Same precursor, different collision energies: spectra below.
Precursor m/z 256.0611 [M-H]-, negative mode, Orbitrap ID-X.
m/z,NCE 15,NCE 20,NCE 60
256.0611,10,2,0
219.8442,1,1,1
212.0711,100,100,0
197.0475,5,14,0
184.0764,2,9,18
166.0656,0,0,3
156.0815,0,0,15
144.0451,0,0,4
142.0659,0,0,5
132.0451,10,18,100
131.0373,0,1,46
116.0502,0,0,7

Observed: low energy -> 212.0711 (C13H10NO2-) base peak; high energy -> 132.0451 (C8H6NO-) base peak.
Fragments: 212.0711 C13H10NO2-; 197.0475 C12H7NO2-; 184.0764 C12H10NO-; 156.0815 C11H10N-; 132.0451 C8H6NO-; 131.0373 C8H5NO-
Formula: C14H11NO4
Smiles: O=C(O)c1occc1CN1C(=O)Cc2ccccc21
